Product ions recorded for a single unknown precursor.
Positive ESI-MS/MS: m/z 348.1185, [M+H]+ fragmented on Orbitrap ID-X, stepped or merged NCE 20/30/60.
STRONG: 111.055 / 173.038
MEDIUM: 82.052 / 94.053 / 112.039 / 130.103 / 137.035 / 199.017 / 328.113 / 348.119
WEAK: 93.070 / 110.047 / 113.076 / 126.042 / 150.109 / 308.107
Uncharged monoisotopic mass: 347.1115. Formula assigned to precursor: C14H20F2N3O3S+. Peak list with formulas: 173.038 C6H9N2O2S+; 111.055 C5H7N2O+; 94.053 C5H6N2+. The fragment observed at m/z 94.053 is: C5H6N2+. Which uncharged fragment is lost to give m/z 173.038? C8H11F2NO. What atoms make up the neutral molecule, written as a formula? C14H19F2N3O3S. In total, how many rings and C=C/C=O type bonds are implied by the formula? 6. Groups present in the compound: sulfone; urea; pyridine. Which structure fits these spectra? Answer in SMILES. CS(=O)(=O)c1ccnc(NC(=O)NCCC2CCC(F)(F)C2)c1.
